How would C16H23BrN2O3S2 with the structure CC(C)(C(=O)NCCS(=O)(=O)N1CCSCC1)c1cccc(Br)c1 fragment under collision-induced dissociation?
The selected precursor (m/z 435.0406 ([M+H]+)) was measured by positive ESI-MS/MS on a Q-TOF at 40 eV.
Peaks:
**>30%** 196.9970 [C9H10Br+]	198.9939
**5-30%** 104.0528 [C4H10NS+]	168.9657	270.0316	332.0026	333.9862
Collision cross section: 194.5
